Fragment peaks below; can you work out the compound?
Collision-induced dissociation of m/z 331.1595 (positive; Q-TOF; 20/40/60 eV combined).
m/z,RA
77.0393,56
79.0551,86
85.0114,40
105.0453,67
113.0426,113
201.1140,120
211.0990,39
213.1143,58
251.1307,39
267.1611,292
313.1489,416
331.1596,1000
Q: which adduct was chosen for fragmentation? [M+H]+. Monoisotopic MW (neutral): 330.1514. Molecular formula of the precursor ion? C17H23N4OS+. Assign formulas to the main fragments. 313.1489 C17H21N4S+, 267.1611 C16H19N4+, 201.1140 C11H13N4+, 113.0426 C6H9S+, 79.0551 C6H7+. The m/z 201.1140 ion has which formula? C11H13N4+. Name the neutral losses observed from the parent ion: H2O (water) to 313.1489. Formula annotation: C17H22N4OS. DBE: 9. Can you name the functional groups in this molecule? alcohol; aniline nitrogen; thioether; pyridine; pyrimidine. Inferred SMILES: Cc1nc(-c2ccccn2)nc(NCC2(O)CCSCC2)c1C.
